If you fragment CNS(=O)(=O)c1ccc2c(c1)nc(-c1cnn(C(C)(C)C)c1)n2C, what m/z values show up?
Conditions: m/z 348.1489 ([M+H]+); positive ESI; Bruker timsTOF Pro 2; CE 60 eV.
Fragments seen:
30-100% | 198.091
5-30% | 169.077 / 170.079 / 197.083
0-5% | 182.071 / 292.087
CCS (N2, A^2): 190.9
